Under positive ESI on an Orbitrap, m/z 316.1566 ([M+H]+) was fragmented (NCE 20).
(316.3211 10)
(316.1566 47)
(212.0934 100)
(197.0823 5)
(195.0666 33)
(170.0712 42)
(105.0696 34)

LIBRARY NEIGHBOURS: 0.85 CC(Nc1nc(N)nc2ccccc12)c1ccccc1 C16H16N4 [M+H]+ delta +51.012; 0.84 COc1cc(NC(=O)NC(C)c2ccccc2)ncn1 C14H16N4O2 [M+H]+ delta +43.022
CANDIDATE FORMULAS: C12H23F2NO6 (-0.1 ppm), C19H17N5 (+2.9 ppm), C11H18F5N5 (+3.4 ppm), C15H22FNO5 (+3.6 ppm); 17 CHNOPSFCl formulas within 5 ppm
FORMULA: C19H17N5
FRAGMENTS: 212.0934 C11H10N5+; 195.0666 C11H7N4+; 170.0712 C10H8N3+; 105.0696 C8H9+
SMILES: CC(N=C(NC#N)Nc1cccc2ncccc12)c1ccccc1
